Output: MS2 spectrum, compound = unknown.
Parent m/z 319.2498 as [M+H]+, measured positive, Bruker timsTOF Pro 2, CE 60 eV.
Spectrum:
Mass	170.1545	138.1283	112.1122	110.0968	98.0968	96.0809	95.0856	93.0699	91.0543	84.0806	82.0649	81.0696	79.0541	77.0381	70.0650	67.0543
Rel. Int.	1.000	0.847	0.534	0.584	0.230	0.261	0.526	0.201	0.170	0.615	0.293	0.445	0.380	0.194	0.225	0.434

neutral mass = 318.2420
precursor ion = C18H31N4O+
fragments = 170.1545 C10H20NO+; 138.1283 C9H16N+; 112.1122 C7H14N+; 110.0968 C7H12N+; 84.0806 C5H10N+
formula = C18H30N4O
rdbe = 6
groups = methoxy, tertiary amine
smiles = COCCC1CCCCN(Cc2nnc(C3CC3)n2C2CC2)C1
name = 1-[(4,5-dicyclopropyl-4H-1,2,4-triazol-3-yl)methyl]-3-(2-methoxyethyl)azepane
